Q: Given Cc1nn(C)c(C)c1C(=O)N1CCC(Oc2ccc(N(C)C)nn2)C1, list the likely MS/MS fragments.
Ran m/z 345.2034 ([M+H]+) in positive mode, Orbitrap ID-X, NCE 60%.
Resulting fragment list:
strong (>30%): 137.071 [C7H9N2O+]
medium (5-30%): 96.045 [C5H6NO+] 140.082 [C6H10N3O+]
weak (<5%): 68.049 [C4H6N+]
